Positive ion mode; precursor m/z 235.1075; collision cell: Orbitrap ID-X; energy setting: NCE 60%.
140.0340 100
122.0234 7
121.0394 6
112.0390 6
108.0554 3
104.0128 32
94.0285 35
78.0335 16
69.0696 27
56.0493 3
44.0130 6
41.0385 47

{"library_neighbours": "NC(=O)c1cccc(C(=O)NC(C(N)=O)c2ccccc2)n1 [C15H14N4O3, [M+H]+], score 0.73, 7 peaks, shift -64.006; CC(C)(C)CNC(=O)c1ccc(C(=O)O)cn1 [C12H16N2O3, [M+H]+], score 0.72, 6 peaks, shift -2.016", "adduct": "[M+H]+", "formula": "C12H14N2O3", "precursor_ion": "C12H15N2O3+", "fragments": "122.0234 C6H4NO2+, 121.0394 C6H5N2O+, 104.0128 C6H2NO+, 94.0285 C5H4NO+, 78.0335 C5H4N+, 69.0696 C5H9+, 44.0130 CH2NO+, 41.0385 C3H5+", "groups": "carboxylic acid; amide; pyridine", "smiles": "CC1(NC(=O)c2cccc(C(=O)O)n2)CCC1"}
